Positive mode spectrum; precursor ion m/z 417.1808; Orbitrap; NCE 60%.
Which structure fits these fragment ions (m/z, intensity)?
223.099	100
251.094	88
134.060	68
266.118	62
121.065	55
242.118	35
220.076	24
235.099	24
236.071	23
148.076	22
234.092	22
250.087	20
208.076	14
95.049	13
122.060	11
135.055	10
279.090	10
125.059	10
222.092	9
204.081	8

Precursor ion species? [M+H]+. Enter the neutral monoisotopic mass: 416.1736. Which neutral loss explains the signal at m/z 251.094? C9H12NO2. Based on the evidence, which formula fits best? C25H24N2O4. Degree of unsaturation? 15. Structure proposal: COc1ccc(NC2=CC(c3cccc(OC)c3)N(c3ccc(OC)cc3)C2=O)cc1.
